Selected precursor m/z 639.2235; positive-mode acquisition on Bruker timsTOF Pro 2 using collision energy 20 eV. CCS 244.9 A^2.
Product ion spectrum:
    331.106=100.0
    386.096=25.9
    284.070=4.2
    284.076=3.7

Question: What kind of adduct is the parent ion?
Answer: [2M+Na]+
Question: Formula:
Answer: C18H16N2O3
